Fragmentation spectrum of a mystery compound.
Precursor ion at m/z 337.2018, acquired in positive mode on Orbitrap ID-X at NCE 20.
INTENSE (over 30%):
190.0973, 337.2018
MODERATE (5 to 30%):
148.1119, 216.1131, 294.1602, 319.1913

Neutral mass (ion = [M+H]+): 337.2018 - 1.0073 = 336.1945 Da.
Candidates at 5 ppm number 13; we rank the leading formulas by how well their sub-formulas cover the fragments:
C20H24N4O -1.5 ppm, 100%
C17H25FN4O2 -4.9 ppm, 78%
C10H22F2N10O -0.3 ppm, 24%
C12H26ClFN8 -2.3 ppm, 24%
Formula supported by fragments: C20H24N4O, -1.5 ppm, RDBE 11.
Peak-by-peak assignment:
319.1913 C20H23N4+, loss of water (H2O)
294.1602 C18H20N3O+, loss of C2H5N
216.1131 C12H14N3O+, loss of C8H11N
190.0973 C10H12N3O+, loss of C10H13N
148.1119 C10H14N+, loss of C10H11N3O
The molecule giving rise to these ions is Cc1ccc(C)c(N2CCN(C(=O)c3cc(C4CC4)ncn3)CC2)c1 (C20H24N4O).
